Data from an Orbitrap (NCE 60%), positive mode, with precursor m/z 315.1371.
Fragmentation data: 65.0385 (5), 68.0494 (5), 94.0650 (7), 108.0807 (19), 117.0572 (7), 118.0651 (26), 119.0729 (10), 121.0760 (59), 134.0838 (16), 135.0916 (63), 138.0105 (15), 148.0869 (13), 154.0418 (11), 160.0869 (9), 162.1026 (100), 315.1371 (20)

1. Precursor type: [M+H]+
2. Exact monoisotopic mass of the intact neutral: 314.1298
3. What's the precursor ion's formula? C17H20ClN4+
4. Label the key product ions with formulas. 162.1026 C9H12N3+, 138.0105 C7H5ClN+, 134.0838 C8H10N2+, 121.0760 C7H9N2+, 118.0651 C8H8N+
5. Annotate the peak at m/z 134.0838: C8H10N2+
6. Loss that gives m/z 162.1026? C8H8ClN
7. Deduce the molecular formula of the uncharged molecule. C17H19ClN4
8. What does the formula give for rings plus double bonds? 10
9. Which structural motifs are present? aniline nitrogen; benzene ring; piperazine; pyrimidine; aryl chloride
10. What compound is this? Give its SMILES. Clc1ccccc1N1CCN(c2cc(C3CC3)ncn2)CC1
